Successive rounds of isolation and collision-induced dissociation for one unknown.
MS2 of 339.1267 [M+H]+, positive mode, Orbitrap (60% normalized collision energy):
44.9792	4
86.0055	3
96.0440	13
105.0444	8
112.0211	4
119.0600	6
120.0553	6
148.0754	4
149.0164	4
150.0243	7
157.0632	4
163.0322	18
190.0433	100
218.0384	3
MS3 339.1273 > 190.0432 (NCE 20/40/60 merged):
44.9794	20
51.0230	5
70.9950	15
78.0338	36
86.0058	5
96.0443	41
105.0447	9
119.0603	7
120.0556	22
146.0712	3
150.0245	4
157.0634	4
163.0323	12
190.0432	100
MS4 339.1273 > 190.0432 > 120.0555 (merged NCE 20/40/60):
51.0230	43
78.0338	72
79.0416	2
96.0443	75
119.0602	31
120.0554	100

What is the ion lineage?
C18H19N4OS+ -(C9H11NO)-> C9H8N3S+
Formula	C18H18N4OS
Smiles	CCc1ccccc1NC(=O)Cc1csc(Nc2ccccn2)n1
